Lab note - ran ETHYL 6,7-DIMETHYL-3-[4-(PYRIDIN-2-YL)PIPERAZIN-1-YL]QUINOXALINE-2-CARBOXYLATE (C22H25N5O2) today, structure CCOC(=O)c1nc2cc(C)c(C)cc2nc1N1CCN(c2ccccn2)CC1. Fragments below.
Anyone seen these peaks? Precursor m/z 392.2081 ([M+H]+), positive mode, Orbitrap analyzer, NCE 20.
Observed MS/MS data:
119.0599 2 C7H7N2+
121.0756 31 C7H9N2+
147.0913 2 C9H11N2+
240.1128 2 C14H14N3O+
252.1127 4 C15H14N3O+
272.1392 37 C15H18N3O2+
328.1552 4 C20H18N5+
346.1656 45 C20H20N5O+
392.2074 100 C22H26N5O2+
